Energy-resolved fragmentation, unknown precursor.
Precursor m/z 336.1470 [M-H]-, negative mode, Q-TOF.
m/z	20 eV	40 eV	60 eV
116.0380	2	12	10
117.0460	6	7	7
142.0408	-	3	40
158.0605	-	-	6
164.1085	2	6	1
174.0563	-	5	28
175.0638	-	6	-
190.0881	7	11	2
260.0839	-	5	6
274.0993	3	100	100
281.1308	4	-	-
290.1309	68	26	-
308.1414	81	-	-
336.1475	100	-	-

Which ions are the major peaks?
190.0881 C11H12NO2-, 174.0563 C10H8NO2-
Formula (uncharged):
C18H19N5O2
Write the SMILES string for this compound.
CC(C)(C)c1ccc(O)c(NC(=O)c2cccc(-n3cnnn3)c2)c1
Compound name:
N-(5-tert-butyl-2-hydroxyphenyl)-3-(1H-1,2,3,4-tetrazol-1-yl)benzamide
